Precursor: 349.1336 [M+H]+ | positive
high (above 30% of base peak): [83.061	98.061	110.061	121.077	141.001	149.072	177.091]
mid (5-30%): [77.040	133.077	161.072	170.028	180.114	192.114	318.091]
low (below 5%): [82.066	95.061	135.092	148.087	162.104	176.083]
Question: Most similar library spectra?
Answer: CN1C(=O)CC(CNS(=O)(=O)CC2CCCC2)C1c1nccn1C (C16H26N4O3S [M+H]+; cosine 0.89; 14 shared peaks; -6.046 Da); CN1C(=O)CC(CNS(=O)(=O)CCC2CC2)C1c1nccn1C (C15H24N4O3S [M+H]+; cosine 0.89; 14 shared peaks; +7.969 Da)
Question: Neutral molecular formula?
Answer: C16H20N4O3S
Question: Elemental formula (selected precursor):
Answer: C16H21N4O3S+
Question: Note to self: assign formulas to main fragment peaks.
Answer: 161.072 C9H9N2O+; 149.072 C8H9N2O+; 141.001 C6H5O2S+; 133.077 C8H9N2+; 121.077 C7H9N2+; 110.061 C6H8NO+; 98.061 C5H8NO+; 83.061 C4H7N2+
Question: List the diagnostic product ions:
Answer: 77.040 = phenyl
Question: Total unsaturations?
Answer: 9
Question: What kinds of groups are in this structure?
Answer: lactam, sulfonamide, benzene ring, imidazole
Question: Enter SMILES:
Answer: CN1C(=O)CC(CNS(=O)(=O)c2ccccc2)C1c1nccn1C
Question: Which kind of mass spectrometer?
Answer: Bruker timsTOF Pro 2
Question: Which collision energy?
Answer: 40 eV
Question: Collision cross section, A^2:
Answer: 179.1
